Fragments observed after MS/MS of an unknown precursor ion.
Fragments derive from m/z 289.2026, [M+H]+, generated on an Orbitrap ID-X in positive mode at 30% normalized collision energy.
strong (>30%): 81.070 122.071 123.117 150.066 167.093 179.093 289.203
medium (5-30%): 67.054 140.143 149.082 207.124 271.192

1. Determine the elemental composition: C16H24N4O
2. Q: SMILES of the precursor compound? O=C(NC1CC1C1CCCCC1)C1CCCn2ncnc21
